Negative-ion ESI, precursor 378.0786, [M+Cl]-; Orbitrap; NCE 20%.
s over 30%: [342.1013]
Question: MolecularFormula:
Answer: C18H18ClN3O2
Question: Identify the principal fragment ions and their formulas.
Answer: 342.1013 C18H17ClN3O2-
Question: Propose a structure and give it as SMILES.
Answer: c1(-c2ccc(Cl)cc2)cncc(C(=O)NCC(=O)NCC2CC2)c1
